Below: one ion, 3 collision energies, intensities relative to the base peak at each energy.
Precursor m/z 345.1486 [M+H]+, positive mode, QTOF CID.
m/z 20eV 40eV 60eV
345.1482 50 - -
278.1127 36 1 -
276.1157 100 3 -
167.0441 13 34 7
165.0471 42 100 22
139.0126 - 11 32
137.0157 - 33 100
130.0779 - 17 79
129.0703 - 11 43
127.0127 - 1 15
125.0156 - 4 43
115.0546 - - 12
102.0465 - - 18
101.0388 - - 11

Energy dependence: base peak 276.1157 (C16H19ClNO+) at low CE -> 137.0157 (C8H6Cl+) at high CE.
1. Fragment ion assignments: 276.1157 C16H19ClNO+; 165.0471 C10H10Cl+; 137.0157 C8H6Cl+; 130.0779 C10H10+; 129.0703 C10H9+; 125.0156 C7H6Cl+; 115.0546 C9H7+; 102.0465 C8H6+
2. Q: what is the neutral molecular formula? C18H21ClN4O
3. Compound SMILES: O=C(N1CCCC(n2cncn2)C1)C1(c2ccc(Cl)cc2)CCC1
